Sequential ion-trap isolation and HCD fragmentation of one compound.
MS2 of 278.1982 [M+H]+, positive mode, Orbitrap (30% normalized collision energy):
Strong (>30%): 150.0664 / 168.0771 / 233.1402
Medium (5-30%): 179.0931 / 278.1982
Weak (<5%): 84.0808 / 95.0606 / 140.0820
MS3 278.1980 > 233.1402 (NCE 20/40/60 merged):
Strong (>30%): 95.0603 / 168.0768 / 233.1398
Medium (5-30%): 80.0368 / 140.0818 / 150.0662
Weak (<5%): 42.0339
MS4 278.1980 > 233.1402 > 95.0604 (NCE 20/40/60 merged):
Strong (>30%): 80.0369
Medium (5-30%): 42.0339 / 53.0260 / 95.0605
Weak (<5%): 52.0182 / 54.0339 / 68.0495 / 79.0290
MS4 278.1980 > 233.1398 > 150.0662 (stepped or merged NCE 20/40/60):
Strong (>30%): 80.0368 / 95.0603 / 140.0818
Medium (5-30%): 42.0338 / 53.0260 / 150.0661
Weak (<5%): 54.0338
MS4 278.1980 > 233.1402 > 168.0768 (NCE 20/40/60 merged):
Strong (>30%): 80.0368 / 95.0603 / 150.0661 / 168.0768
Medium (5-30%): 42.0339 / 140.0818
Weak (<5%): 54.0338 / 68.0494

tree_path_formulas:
C14H24N5O+ -(C2H7N)-> C12H17N4O+ -(C7H10N2O)-> C5H7N2+
C14H24N5O+ -(C2H7N)-> C12H17N4O+ -(C5H9N)-> C7H8N3O+
{"formula": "C14H23N5O", "smiles": "CN(C)c1cnc(C(=O)N2CCCC(N(C)C)C2)cn1", "name": "5-[3-(dimethylamino)piperidine-1-carbonyl]-N,N-dimethylpyrazin-2-amine"}
